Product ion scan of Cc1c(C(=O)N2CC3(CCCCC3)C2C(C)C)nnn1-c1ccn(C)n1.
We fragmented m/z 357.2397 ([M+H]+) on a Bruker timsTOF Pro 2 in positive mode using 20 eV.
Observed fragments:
<pre>
• '95.086' '0.03'
• '121.041' '0.04'
• '122.072' '0.04'
• '136.088' '0.03'
• '162.067' '0.09'
• '164.083' '0.36'
• '166.160' '0.13'
• '179.094' '0.03'
• '190.073' '0.51'
• '207.100' '0.15'
• '208.089' '0.05'
• '219.100' '1.00'
• '301.239' '0.05'
• '329.235' '0.22'
• '357.241' '0.12'
</pre>
CCS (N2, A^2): 191.7
